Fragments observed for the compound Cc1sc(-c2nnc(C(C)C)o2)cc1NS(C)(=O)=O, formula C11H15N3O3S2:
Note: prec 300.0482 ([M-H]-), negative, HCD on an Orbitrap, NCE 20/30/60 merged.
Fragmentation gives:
# +++ (above 30% of base peak)
78.985,150.012,228.997,300.047
# ++ (5-30%)
63.962,107.991,111.056,123.001
# + (below 5%)
57.975,65.014,92.025,116.025
